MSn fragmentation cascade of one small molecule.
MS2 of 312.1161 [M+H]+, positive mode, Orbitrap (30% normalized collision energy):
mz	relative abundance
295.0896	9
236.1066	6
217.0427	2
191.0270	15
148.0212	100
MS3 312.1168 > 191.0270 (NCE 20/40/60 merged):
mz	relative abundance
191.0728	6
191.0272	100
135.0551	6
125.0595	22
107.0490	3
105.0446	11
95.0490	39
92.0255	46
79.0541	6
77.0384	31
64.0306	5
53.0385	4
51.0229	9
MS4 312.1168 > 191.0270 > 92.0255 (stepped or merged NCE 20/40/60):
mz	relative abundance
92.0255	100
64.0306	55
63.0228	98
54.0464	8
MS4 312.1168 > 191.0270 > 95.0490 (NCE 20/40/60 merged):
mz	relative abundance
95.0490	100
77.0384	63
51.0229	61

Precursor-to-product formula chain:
C17H18N3OS+ -(C8H11N)-> C9H7N2OS+ -(C3H3N2S)-> C6H4O+
C17H18N3OS+ -(C8H11N)-> C9H7N2OS+ -(C3N2S)-> C6H7O+
Formula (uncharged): C17H17N3OS
Connectivity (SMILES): c1(C2CC(c3cccc(OC)c3)=NN2C(N)=S)ccccc1
